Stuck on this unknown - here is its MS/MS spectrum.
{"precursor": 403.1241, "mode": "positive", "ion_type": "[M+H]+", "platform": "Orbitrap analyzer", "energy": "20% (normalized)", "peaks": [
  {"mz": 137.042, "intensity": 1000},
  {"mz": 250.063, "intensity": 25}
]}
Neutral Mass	402.1169
Formula	C21H23ClN2O2S
Rdbe	11
Groups	amide; thioether; benzene ring; piperidine; aryl chloride
Smiles	CSc1ccc(CNC(=O)C2CCCN(C(=O)c3ccccc3Cl)C2)cc1
Name	1-(2-CHLOROBENZOYL)-N-{[4-(METHYLSULFANYL)PHENYL]METHYL}PIPERIDINE-3-CARBOXAMIDE
